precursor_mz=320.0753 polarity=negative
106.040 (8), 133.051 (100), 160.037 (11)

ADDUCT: [M-H]-
FORMULA: C14H10F3N5O
GROUPS: urea, benzene ring, pyridine, trifluoromethyl
SMILES: O=C(Nc1cccc(C(F)(F)F)c1)Nc1cccn2ncnc12
NAME: 3-{[1,2,4]TRIAZOLO[1,5-A]PYRIDIN-8-YL}-1-[3-(TRIFLUOROMETHYL)PHENYL]UREA
INSTRUMENT: Orbitrap ID-X
COLLISION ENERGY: NCE 60%
